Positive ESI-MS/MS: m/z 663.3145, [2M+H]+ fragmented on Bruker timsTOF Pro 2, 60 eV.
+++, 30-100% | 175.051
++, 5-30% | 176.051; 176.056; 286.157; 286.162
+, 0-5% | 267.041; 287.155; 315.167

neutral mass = 331.1532
formula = C17H21N3O4
groups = carboxylic acid, amide, benzene ring, imidazole
smiles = c12ccc(C(=O)NCC3(C(=O)O)CCCCC3)cc1n(C)c(=O)[nH]2
